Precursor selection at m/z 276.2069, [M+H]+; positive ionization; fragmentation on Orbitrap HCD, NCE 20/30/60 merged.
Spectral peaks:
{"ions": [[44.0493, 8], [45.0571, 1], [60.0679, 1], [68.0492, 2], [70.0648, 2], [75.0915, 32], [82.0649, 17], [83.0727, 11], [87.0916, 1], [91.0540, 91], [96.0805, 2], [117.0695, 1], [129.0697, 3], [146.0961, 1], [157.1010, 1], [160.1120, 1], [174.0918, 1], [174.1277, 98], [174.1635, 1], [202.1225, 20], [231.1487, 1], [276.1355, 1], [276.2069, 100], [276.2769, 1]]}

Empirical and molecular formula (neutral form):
C16H25N3O
Propose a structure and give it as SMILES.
CN(C)N(C)C(=O)C1(Cc2ccccc2)CCCNC1
